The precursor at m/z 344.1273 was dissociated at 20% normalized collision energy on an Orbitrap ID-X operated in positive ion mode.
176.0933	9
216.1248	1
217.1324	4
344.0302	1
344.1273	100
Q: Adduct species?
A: [M+H]+
Q: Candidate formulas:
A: C17H18ClN5O (+0.1 ppm), C13H27FNO2PS2 (-1.3 ppm), C12H18ClF4N5 (+3.9 ppm), C16H22ClNO5 (+4.0 ppm), C15H23ClN3O2P (-4.7 ppm); 34 CHNOPSFCl formulas within 5 ppm
Q: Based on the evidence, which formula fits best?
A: C17H18ClN5O
Q: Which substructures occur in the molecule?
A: benzene ring, pyrrolidine, pyrimidine, aryl chloride
Q: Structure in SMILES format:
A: CCc1cc(N2CCC(Oc3ccc(Cl)cc3)C2)n2ncnc2n1
